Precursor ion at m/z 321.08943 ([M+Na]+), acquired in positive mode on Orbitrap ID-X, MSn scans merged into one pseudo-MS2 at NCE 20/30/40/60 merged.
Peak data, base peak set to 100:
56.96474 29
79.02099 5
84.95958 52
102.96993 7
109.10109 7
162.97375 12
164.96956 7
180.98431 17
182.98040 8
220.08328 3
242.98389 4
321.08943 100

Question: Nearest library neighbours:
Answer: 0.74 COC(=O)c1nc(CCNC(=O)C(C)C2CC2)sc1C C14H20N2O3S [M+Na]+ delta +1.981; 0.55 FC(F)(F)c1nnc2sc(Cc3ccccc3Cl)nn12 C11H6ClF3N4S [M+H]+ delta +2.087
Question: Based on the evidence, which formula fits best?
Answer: C14H14N6S
Question: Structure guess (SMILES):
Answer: Cc1cc(SCc2cnn(C)n2)nc(-c2ccccn2)n1
